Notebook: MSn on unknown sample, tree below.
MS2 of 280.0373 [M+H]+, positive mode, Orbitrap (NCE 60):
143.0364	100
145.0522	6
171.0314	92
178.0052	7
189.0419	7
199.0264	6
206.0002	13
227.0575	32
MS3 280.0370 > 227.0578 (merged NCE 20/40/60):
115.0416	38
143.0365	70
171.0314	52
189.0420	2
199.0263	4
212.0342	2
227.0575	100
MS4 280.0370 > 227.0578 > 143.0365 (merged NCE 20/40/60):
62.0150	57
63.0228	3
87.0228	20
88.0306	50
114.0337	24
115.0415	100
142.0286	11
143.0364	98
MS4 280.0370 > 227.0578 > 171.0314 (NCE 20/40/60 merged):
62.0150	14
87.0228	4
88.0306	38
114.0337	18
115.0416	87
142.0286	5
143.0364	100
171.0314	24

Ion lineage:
C13H11ClNO4+ -(ClH2O)-> C13H9NO3+ -(C3H4O)-> C10H5NO2+
1. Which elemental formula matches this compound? C13H10ClNO4
2. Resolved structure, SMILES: C(=O)(O)c1c[nH]cc1-c1cc(Cl)c2c(c1)OCCO2
